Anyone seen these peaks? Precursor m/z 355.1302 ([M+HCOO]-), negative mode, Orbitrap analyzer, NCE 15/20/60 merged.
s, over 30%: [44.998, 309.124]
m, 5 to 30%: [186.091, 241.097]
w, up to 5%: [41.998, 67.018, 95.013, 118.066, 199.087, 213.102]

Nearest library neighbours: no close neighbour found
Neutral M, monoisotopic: 310.1317
Based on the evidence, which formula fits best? C18H18N2O3
Annotated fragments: 309.124 C18H17N2O3-; 241.097 C14H13N2O2-; 199.087 C12H11N2O-
Which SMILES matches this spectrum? c1ccc(C(=O)N2CCc3ccc(NC(=O)C4CC4)cc3C2)o1
